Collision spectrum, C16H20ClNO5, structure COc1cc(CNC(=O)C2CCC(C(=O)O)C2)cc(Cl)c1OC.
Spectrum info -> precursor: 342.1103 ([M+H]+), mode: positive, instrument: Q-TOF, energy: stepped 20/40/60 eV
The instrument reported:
M/Z | 185.037 | 324.100 | 141.011 | 120.021 | 77.039 | 107.050
Relative | 100 | 7 | 7 | 4 | 3 | 2
assignment | C9H10ClO2+ | C16H19ClNO4+ | C7H6ClO+ | - | C6H5+ | C7H7O+
CCS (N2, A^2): 184.8
